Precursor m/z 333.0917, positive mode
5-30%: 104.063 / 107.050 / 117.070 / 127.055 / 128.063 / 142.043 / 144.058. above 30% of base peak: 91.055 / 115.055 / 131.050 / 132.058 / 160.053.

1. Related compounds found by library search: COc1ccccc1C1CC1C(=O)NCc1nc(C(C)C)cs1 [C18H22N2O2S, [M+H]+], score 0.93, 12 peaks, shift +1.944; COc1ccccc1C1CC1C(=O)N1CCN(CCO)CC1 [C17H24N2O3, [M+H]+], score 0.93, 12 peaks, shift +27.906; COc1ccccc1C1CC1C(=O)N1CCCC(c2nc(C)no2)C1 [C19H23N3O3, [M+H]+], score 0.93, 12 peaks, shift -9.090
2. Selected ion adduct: [M+H]+
3. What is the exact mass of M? 332.0831
4. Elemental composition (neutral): C16H16N2O4S
5. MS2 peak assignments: 160.053 C10H8O2+, 131.050 C9H7O+, 115.055 C9H7+
6. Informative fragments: 91.055 = benzyl/tropylium
7. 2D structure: COc1ccccc1C1CC1C(=O)NCc1nc(C(=O)O)cs1
8. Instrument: Bruker timsTOF Pro 2
9. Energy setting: 60 eV
10. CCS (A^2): 179.6
